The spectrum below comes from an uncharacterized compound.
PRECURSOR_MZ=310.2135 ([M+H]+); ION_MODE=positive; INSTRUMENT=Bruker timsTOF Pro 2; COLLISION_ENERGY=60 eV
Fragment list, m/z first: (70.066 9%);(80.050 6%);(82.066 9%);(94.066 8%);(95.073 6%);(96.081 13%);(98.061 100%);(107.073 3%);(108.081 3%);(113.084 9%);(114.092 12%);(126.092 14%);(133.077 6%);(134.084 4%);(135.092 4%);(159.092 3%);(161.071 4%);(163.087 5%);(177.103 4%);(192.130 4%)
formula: C16H27N3O3
smiles: CNC(=O)C1(COC)CCCN1Cc1cc(C(C)(C)C)on1
